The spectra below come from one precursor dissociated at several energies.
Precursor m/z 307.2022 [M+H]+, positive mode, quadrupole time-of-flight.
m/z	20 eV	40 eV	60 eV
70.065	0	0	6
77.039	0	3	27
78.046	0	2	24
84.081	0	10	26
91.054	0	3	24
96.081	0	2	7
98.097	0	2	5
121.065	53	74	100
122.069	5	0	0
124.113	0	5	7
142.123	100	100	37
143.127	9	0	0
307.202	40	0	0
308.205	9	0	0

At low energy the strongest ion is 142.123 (C8H16NO+), but at high energy 121.065 (C8H9O+) outgrows it.
1. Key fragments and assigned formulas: 142.123 C8H16NO+, 121.065 C8H9O+, 91.054 C7H7+, 84.081 C5H10N+, 78.046 C6H6+, 77.039 C6H5+
2. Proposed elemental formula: C17H26N2O3
3. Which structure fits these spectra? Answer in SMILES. COc1ccc(CNC(=O)C(C)N2CC(C)OC(C)C2)cc1
4. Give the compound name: 2-(2,6-dimethylmorpholin-4-yl)-N-[(4-methoxyphenyl)methyl]propanamide
